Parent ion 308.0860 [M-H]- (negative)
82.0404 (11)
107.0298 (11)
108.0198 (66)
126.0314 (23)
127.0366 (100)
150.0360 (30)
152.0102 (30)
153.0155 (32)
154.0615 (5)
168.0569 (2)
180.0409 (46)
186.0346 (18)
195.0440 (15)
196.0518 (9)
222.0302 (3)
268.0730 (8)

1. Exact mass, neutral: 309.0925
2. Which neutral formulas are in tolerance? C14H13F2N3O3 (+2.5 ppm), C9H14ClF2N7O (+5.3 ppm), C10H20N3O4PS (+6.7 ppm), C9H19F4N3S2 (-7.7 ppm); 48 CHNOPSFCl formulas within 10 ppm
3. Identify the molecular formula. C14H13F2N3O3
4. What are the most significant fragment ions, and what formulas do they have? 180.0409 C7H6N3O3-, 127.0366 C7H5F2-, 108.0198 C4H2N3O-
5. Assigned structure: CCOC(=O)c1cc(NC(=O)Cc2cccc(F)c2F)[nH]n1
6. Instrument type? Bruker timsTOF Pro 2
7. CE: 40 eV
8. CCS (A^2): 183.8
